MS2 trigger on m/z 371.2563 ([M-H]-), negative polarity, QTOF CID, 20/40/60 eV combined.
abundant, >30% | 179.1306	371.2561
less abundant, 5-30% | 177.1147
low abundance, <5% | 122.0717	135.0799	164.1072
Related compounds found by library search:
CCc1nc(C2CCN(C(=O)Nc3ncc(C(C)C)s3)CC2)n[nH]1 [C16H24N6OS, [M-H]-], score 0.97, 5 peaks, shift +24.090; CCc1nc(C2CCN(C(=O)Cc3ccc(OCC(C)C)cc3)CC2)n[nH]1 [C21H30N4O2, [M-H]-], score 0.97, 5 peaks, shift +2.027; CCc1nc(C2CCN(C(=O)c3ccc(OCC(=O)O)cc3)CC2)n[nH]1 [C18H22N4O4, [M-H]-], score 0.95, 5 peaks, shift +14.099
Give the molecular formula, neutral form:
C20H32N6O
Structure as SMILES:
CCc1nc(C2CCN(C(=O)Cc3c(C)nn(CC(C)C)c3C)CC2)n[nH]1
